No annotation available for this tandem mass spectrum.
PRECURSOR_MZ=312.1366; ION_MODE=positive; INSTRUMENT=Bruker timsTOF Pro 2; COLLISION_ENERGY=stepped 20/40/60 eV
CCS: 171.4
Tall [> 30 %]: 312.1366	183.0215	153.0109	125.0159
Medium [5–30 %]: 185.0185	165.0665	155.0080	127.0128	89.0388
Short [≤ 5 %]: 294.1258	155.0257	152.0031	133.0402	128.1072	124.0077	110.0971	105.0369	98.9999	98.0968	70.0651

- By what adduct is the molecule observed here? [M+H]+
- Formula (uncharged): C16H22ClNO3
- Propose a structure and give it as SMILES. OCC1(C)CCCN(Cc2cc(C(=O)OC)ccc2Cl)C1
- Structure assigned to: methyl 4-chloro-3-{[3-(hydroxymethyl)-3-methylpiperidin-1-yl]methyl}benzoate
